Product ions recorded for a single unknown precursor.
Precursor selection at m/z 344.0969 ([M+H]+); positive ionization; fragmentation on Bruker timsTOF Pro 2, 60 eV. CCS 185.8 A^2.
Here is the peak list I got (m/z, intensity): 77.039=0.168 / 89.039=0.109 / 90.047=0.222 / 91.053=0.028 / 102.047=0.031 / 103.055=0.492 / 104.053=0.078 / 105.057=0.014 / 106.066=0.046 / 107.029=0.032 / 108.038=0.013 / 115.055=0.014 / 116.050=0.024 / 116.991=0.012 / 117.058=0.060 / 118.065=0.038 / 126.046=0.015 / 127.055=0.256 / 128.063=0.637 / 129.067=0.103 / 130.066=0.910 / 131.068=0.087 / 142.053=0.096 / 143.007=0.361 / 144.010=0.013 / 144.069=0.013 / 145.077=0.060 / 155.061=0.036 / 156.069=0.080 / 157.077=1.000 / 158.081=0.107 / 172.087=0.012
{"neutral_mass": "343.0888", "precursor_ion": "C18H16ClFN3O+", "fragments": "155.061 C10H7N2+; 143.007 C7H5ClF+; 118.065 C8H8N+; 117.058 C8H7N+; 107.029 C7H4F+; 106.066 C7H8N+; 89.039 C7H5+; 77.039 C6H5+", "diagnostic_ions": "77.039 = phenyl", "formula": "C18H15ClFN3O", "rdbe": "12", "groups": "amide; benzene ring; pyrazole; aryl fluoride; aryl chloride", "smiles": "O=C(Cc1c(F)cccc1Cl)NCc1ccc(-n2cccn2)cc1"}
